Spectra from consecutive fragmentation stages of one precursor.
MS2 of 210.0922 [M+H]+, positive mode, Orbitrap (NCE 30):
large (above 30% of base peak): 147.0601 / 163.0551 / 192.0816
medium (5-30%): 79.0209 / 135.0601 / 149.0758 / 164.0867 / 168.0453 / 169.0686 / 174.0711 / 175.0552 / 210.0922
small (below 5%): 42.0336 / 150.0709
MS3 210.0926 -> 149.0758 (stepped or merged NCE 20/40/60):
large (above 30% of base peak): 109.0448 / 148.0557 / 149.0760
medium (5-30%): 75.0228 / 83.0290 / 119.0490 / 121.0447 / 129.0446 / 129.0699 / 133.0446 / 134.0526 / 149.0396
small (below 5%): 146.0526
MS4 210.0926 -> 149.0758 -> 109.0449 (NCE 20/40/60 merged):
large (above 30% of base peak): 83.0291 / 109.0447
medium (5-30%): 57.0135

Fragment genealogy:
C11H13FNO2+ -(CH3NO2)-> C10H10F+ -(C3H4)-> C7H6F+
1. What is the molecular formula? C11H12FNO2
2. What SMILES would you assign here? O=C(O)C1CNCC1c1cccc(F)c1
